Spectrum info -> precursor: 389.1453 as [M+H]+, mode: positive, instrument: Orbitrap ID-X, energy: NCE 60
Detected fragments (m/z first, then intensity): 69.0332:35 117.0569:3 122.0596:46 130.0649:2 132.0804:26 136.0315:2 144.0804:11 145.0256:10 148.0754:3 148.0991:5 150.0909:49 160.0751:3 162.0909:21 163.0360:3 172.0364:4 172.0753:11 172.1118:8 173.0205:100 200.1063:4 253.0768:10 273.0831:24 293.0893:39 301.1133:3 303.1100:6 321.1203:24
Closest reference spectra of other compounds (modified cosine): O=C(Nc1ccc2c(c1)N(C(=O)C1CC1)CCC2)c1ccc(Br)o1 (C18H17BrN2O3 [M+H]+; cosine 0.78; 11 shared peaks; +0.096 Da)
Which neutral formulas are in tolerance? C16H28ClF2O4P (-0.4 ppm), C17H26FN2O3PS (-1.4 ppm), C18H23ClF2N2O3 (+3.9 ppm), C14H27F2N2O4PS (-4.4 ppm), C21H19F3N2O2 (-4.7 ppm); 61 CHNOPSFCl formulas within 5 ppm
Molecular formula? C21H19F3N2O2
Fragment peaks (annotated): 293.0893 C15H12F3N2O+; 173.0205 C8H4F3O+; 132.0804 C9H10N+; 122.0596 C7H8NO+; 69.0332 C4H5O+
Loss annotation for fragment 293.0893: C6H8O
How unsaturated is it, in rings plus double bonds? 12
Structural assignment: O=C(Nc1ccc2c(c1)N(C(=O)C1CC1)CCC2)c1ccc(C(F)(F)F)cc1
